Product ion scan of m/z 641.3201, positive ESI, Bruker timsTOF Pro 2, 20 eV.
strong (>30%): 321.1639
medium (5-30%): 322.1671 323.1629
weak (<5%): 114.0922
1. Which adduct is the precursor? [2M+H]+
2. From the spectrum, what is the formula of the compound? C17H24N2O2S
3. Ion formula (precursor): C34H49N4O4S2+
4. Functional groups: urea, thioether, benzene ring
5. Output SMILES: CCSc1ccc(C(C)NC(=O)NC2CC3CCC2O3)cc1
